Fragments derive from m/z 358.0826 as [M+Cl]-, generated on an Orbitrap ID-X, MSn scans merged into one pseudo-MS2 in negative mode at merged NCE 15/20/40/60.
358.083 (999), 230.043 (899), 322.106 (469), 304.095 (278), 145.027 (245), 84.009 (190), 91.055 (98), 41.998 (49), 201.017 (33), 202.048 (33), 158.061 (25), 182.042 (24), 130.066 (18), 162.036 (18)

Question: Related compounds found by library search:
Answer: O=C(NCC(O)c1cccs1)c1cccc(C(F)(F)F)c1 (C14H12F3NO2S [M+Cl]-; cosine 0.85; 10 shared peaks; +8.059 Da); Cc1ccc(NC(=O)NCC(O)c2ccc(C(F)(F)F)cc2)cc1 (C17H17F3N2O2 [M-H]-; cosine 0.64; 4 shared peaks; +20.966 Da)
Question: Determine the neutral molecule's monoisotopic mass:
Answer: 323.1133
Question: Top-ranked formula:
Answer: C17H16F3NO2
Question: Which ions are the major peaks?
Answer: 322.106 C17H15F3NO2-; 304.095 C17H13F3NO-; 230.043 C10H7F3NO2-; 202.048 C9H7F3NO-; 145.027 C7H4F3-; 91.055 C7H7-; 84.009 C3H2NO2-; 41.998 CNO-
Question: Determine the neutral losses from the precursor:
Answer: ClH (hydrogen chloride) to 322.106
Question: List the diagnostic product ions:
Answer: 41.998 = cyanate
Question: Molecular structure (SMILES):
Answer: O=C(NCC(O)Cc1ccccc1)c1cccc(C(F)(F)F)c1
